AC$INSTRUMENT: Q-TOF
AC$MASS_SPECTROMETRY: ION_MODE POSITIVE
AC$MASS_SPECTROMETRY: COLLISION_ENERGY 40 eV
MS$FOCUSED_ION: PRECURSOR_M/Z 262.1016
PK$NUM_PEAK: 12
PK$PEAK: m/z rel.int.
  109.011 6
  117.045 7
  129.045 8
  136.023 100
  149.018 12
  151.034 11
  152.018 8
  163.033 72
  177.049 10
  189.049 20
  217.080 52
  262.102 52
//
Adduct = [M+H]+
Formula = C13H15N3OS
Smiles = NC(=O)C1CCCN(c2snc3ccccc23)C1
